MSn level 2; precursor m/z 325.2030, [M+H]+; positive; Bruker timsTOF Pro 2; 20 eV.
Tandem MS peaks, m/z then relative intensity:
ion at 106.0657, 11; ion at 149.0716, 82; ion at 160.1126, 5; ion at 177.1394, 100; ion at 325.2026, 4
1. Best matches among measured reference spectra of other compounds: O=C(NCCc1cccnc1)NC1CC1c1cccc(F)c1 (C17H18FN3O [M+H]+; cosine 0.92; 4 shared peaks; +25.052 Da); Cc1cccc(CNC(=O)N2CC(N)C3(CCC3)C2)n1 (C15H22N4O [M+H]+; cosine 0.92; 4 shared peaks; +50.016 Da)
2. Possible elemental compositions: C19H24N4O (+2.2 ppm), C17H29N2O2P (-2.9 ppm), C9H22F2N10O (+3.4 ppm), C14H30FN2O3P (-6.4 ppm), C17H34Cl2O (-9.1 ppm); 24 CHNOPSFCl formulas within 10 ppm
3. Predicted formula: C19H24N4O
4. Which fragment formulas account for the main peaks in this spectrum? 177.1394 C11H17N2+, 160.1126 C11H14N+, 149.0716 C8H9N2O+, 106.0657 C7H8N+
5. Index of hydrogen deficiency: 10
6. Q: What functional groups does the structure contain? aniline nitrogen; urea; benzene ring; pyridine
7. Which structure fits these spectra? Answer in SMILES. CC(NC(=O)N1Cc2ccccc2N(C)CC1C)c1ccccn1
